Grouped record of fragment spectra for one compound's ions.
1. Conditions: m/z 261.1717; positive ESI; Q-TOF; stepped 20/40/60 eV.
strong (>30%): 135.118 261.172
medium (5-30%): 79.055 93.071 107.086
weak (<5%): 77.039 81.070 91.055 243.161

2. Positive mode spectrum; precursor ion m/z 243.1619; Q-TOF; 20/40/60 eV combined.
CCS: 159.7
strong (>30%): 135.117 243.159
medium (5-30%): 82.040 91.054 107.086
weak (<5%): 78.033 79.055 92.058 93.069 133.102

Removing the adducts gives 260.1644 from 261.1717 as [M+H]+, 260.1652 from 243.1619 as [M+H-H2O]+.
- Formula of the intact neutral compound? C14H20N4O
- Give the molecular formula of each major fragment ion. from the [M+H]+ precursor, 243.161 C14H19N4+, 135.118 C10H15+, 107.086 C8H11+, 93.071 C7H9+, 79.055 C6H7+
- Structure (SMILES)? O=C(NCc1nnc[nH]1)C12CC3CC(CC(C3)C1)C2
